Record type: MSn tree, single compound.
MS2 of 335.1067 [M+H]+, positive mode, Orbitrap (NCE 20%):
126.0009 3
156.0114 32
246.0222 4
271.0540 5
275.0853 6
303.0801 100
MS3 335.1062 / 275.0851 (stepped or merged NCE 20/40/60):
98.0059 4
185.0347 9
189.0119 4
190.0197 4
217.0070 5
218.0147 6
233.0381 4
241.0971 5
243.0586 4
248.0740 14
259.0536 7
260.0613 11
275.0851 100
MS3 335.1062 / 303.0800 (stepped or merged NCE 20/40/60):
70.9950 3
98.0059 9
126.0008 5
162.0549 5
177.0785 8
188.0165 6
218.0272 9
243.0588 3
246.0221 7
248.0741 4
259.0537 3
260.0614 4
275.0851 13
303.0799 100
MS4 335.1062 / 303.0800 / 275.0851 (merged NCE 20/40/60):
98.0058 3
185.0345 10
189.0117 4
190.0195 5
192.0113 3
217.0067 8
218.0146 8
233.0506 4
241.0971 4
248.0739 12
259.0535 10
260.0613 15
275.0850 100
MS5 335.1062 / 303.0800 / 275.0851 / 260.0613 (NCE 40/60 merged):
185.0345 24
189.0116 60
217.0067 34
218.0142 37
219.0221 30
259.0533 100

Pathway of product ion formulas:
C16H19N2O4S+, minus C2H4O2 gives C14H15N2O2S+
C16H19N2O4S+, minus CH4O gives C15H15N2O3S+, minus CO gives C14H15N2O2S+, minus CH3 gives C13H12N2O2S+
- Which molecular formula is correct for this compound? C16H18N2O4S
- Structure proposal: COCc1ncsc1C(=O)N1CC(C)Oc2ccc(OC)cc21
